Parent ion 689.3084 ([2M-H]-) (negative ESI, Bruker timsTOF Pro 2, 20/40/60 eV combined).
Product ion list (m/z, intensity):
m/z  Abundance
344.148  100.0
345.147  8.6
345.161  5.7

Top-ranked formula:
C19H23NO5
PRECURSOR_FORMULA:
C38H45N2O10-
Fragment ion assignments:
344.148 C19H22NO5-
Ring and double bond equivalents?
9
